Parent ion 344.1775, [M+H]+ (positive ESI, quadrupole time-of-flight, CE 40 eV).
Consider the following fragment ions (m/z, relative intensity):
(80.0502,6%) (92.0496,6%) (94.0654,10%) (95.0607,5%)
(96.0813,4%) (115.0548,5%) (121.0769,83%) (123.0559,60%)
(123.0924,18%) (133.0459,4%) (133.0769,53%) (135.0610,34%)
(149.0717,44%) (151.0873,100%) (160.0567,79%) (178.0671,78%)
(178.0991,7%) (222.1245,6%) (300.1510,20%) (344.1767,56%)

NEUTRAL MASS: 343.1696
PRECURSOR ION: C19H23FN3O2+
FRAGMENTS: 300.1510 C17H19FN3O+, 222.1245 C11H16N3O2+, 178.0671 C10H9FNO+, 160.0567 C10H7FN+, 135.0610 C9H8F+, 123.0559 C6H7N2O+, 95.0607 C5H7N2+, 92.0496 C6H6N+
FORMULA: C19H22FN3O2
RDBE: 10
GROUPS: amide, benzene ring, pyrazole, aryl fluoride
SMILES: CC1Cc2c(nn(C)c2C(=O)N2CCc3cccc(F)c3C2)C(C)O1
